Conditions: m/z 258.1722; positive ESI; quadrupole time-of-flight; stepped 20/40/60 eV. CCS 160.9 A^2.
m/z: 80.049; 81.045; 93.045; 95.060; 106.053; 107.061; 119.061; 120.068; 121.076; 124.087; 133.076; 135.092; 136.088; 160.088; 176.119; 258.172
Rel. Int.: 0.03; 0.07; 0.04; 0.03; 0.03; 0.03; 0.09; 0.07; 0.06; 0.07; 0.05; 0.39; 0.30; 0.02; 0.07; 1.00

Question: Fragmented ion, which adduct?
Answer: [M+H]+
Question: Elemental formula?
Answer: C14H19N5
Question: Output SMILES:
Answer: Cc1cc(N(C)CC2CCc3nccn3C2)ncn1
